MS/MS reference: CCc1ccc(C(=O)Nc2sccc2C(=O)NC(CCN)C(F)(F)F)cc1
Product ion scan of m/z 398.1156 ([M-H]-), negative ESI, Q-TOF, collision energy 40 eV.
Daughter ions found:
230.0652 ... 100% / 398.1173 ... 80% / 273.1228 ... 46% / 255.0604 ... 46% / 96.9996 ... 29% / 340.0934 ... 27% / 328.1136 ... 23% / 378.1108 ... 23% / 149.0605 ... 21% / 310.1032 ... 20% / 203.1188 ... 16% / 213.1041 ... 16%
CCS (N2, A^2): 190.1
